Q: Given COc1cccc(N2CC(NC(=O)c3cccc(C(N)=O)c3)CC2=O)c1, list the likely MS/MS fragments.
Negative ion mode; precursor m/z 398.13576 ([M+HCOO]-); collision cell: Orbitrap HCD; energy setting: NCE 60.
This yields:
major (> 30 %) | 41.99822 [CNO-]
moderate (5–30 %) | 44.99789, 163.05158 [C8H7N2O2-], 173.04852 [C10H7NO2-], 120.04560 [C7H6NO-], 145.04089 [C8H5N2O-]
minor (≤ 5 %) | 188.07222 [C11H10NO2-]
